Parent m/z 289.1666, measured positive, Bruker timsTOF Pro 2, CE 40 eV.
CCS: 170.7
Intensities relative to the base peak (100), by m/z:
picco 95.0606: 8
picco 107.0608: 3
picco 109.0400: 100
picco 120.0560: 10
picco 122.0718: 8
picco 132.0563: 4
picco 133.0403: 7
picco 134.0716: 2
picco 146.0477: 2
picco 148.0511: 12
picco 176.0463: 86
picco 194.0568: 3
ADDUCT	[M+H]+
FORMULA	C15H20N4O2
SMILES	CC(C)C1CC1CNC(=O)c1cc(-c2ccn(C)n2)on1
